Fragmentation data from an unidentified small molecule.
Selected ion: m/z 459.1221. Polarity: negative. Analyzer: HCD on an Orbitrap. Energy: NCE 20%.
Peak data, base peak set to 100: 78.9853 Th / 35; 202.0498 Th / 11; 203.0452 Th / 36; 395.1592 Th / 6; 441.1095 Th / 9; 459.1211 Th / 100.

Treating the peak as [M-H]- leaves a neutral of 459.1221 + 1.0073 = 460.1294 Da.
Filtering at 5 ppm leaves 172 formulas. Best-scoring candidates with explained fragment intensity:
C16H25N6O6PS 0.0 ppm, 100%
C16H30F5O3PS2 -0.1 ppm, 100%
C17H25ClN6O5S -0.4 ppm, 100%
C17H30ClF5O2S2 -0.5 ppm, 100%
C22H24N2O7S -2.3 ppm, 100%
Rather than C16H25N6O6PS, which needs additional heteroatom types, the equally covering C22H24N2O7S is selected (-2.3 ppm, RDBE 12).
The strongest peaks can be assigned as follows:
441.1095 C22H21N2O6S-, loss of water (H2O)
203.0452 C10H7N2O3-, loss of C12H16O4S
202.0498 C11H8NO3-, loss of C11H15NO4S
78.9853 CH3O2S-, loss of C21H20N2O5
Which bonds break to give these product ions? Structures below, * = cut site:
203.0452 *N1C(=O)c2cccc(NC(C)=O)c2C1=O
78.9853 *S(C)(=O)=O
Assigned: Apremilast / C22H24N2O7S / CCOc1cc(C(CS(C)(=O)=O)N2C(=O)c3cccc(NC(C)=O)c3C2=O)ccc1OC
